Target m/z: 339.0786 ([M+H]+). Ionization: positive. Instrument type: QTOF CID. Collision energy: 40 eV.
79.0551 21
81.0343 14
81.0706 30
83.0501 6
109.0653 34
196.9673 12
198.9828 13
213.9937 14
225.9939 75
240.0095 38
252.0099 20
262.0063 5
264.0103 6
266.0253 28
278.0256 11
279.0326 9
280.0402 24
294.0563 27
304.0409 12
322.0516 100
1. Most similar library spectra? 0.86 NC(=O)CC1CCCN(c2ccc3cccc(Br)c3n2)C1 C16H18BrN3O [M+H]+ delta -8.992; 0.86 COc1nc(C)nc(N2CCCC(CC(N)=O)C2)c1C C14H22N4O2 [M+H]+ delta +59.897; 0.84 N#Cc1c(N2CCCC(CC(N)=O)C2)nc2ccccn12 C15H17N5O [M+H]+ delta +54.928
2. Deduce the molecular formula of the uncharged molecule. C15H16Cl2N4O
3. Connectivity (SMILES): NC(=O)CC1CCCN(c2cnc3cc(Cl)c(Cl)cc3n2)C1
